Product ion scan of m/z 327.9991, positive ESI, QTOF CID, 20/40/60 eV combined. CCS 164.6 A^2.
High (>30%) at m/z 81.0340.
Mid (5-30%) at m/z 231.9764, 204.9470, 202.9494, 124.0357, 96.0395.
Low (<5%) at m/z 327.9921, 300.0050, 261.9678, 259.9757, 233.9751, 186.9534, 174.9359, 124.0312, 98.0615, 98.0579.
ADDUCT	[M+H]+
FORMULA	C13H11BrFNO3
FRAGMENTS	231.9764 C8H8BrFNO+; 81.0340 C5H5O+
SMILES	O=C(COc1ccc(Br)cc1F)NCc1ccco1
